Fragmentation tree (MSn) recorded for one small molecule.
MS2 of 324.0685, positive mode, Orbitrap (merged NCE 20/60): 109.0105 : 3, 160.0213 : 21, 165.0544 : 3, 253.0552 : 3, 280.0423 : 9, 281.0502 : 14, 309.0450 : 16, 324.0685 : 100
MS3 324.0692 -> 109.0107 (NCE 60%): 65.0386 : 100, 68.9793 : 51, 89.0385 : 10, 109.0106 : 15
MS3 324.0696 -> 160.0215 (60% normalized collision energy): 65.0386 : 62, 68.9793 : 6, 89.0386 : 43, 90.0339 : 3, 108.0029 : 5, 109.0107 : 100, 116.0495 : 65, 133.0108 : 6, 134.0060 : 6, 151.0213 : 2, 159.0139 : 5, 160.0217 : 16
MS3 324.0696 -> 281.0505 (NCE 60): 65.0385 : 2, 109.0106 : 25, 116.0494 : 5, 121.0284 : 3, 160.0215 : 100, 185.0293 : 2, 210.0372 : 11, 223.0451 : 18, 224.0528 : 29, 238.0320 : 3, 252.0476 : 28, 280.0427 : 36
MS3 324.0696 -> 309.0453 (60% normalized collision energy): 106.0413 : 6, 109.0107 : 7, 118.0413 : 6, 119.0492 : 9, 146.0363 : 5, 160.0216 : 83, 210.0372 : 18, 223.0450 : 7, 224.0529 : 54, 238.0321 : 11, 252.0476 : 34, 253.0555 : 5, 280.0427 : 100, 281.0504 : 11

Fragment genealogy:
C18H14NO3S+ -(C2H3O)-> C16H11NO2S+
C18H14NO3S+ -(CH3)-> C17H11NO3S+
Adduct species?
[M+H]+
Determine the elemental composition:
C18H13NO3S
Any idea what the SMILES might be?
CCc1cc2c(=O)c(-c3nc4ccccc4s3)coc2cc1O
